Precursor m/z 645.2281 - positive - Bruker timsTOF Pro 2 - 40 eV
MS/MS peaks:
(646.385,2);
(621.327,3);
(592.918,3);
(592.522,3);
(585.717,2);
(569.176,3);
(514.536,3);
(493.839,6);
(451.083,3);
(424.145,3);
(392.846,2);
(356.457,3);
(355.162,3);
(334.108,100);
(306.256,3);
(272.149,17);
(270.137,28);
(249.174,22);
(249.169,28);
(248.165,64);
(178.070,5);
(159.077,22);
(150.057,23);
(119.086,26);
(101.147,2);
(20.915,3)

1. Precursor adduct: [2M+Na]+
2. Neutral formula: C15H21NO4S
3. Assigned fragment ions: 334.108 C15H21NNaO4S+; 150.057 C5H12NO2S+; 119.086 C9H11+
4. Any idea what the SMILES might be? Cc1ccc(CS(=O)(=O)N2CCCCC2C(=O)O)cc1C
5. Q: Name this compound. 1-[(3,4-dimethylphenyl)methanesulfonyl]piperidine-2-carboxylic acid
